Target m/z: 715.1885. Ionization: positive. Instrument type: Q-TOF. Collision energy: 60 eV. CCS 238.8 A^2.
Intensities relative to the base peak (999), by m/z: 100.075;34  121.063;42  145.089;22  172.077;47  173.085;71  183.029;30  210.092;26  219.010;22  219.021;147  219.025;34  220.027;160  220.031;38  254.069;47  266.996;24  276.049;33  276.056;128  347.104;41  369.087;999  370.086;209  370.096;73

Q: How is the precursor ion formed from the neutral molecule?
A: [2M+Na]+
Q: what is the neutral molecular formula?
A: C17H18N2O4S
Q: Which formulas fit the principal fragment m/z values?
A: 100.075 C5H10NO+
Q: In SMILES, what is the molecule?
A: CC(Oc1ccccc1)C(=O)N1CCc2ccc(S(N)(=O)=O)cc21
